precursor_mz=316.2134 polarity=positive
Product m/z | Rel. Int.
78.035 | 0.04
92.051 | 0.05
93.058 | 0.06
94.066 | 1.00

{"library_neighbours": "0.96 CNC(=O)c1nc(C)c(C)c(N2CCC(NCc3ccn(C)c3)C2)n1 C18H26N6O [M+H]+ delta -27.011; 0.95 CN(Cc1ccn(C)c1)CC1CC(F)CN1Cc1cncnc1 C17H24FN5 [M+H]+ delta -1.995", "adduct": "[M+H]+", "formula": "C17H25N5O", "rdbe": "8", "smiles": "CN1C(=O)CCC(CNCc2ccn(C)c2)C1c1nccn1C", "instrument": "Bruker timsTOF Pro 2", "collision_energy": "60 eV", "ccs": "175.2"}
